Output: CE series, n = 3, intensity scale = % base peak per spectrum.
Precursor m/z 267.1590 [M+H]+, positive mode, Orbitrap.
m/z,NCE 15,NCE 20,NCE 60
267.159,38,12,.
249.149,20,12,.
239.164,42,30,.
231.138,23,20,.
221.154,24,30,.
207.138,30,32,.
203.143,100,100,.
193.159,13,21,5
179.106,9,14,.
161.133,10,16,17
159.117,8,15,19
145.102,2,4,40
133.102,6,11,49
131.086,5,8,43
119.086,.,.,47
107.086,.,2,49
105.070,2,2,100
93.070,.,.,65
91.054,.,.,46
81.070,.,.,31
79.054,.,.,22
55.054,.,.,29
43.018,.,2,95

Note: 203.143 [C14H19O+] is the top peak at low CE, replaced by 105.070 [C8H9+] once the energy is high.
FRAGMENTS: 249.149 C15H21O3+, 239.164 C14H23O3+, 231.138 C15H19O2+, 221.154 C14H21O2+, 207.138 C13H19O2+, 203.143 C14H19O+, 193.159 C13H21O+, 179.106 C11H15O2+
FORMULA: C15H22O4
NP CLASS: Terpenoids / Sesquiterpenoids / Arteminisin
NAME: Deoxyartemisinin
SMILES: CC1CCC2C(C)C(=O)OC3OC4(C)CCC1C32O4
